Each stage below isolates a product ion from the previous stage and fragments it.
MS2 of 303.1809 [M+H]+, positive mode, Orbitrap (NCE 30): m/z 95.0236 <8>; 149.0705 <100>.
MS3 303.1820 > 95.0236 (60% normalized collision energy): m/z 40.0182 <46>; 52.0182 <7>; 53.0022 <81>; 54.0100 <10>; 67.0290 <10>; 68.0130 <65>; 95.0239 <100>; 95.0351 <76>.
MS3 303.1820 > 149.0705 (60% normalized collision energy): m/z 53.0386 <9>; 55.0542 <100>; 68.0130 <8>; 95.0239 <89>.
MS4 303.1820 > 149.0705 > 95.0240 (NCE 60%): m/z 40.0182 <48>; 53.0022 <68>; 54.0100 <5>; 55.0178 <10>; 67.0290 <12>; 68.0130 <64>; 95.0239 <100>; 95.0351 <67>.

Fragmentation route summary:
C16H23N4O2+ -(C12H20N2O)-> C4H3N2O+
C16H23N4O2+ -(C8H14N2O)-> C8H9N2O+ -(C4H6)-> C4H3N2O+
FORMULA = C16H22N4O2
SMILES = CN1CC2C(CCCN2C(=O)c2cnn(C3CCC3)c2)C1=O
